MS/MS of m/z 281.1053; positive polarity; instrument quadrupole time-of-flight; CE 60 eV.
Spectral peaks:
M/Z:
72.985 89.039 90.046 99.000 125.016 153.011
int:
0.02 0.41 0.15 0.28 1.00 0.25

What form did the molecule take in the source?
[M+H]+
To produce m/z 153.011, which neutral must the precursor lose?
C6H12N2O
Which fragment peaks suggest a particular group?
125.016 = chlorobenzyl
What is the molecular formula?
C14H17ClN2O2
Give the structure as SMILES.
Cc1ccc(C(=O)N2CC(C)C(C(N)=O)C2)c(Cl)c1
